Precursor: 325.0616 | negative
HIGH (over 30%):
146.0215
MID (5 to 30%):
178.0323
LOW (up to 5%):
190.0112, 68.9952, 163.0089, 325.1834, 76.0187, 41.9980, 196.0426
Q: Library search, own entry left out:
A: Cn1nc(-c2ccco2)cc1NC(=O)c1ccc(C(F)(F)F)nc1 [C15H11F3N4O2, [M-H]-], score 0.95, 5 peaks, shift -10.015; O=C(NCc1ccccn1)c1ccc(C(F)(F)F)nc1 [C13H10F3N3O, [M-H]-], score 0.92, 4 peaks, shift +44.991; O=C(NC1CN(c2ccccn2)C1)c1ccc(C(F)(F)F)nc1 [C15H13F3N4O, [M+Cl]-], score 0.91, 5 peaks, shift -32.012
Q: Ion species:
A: [M-H]-
Q: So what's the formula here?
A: C15H13F3N2OS
Q: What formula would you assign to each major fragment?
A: 178.0323 C9H8NOS-; 146.0215 C6H3F3N-
Q: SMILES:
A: O=C(NCC1(c2ccsc2)CC1)c1ccc(C(F)(F)F)nc1
Q: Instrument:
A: Orbitrap ID-X
Q: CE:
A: 45% (normalized)
